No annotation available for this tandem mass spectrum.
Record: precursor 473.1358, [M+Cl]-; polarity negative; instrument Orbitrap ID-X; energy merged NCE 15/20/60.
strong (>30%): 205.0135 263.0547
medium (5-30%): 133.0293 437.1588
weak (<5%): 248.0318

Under [M+Cl]-, neutral M equals 473.1358 - 34.9694 = 438.1664 Da.
Entry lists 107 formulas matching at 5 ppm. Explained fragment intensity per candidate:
C18H23FN6O6 +0.2 ppm, 100%
C22H26N6S2 +0.8 ppm, 100%
C25H26O7 -3.3 ppm, 100%
Result: C25H26O7 (-3.3 ppm, RDBE 13). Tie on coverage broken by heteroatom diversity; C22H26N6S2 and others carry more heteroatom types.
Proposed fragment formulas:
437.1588 C25H25O7-, loss of hydrogen chloride (ClH)
263.0547 C13H11O6-, loss of C12H15ClO
248.0318 C12H8O6-, loss of C13H18ClO
133.0293 C8H5O2-, loss of C17H21ClO5
Explained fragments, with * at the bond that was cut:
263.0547 *C1(C(=O)OC)OC(=O)C(OC)=C1c1ccc(O)cc1
The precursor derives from 2-O-methylbutyrolactone I (C25H26O7), SMILES COC(=O)C1(Cc2ccc(O)c(CC=C(C)C)c2)OC(=O)C(OC)=C1c1ccc(O)cc1.
NP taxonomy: Shikimates and Phenylpropanoids > Lignans > Neolignans
Which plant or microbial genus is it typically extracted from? Aspergillus
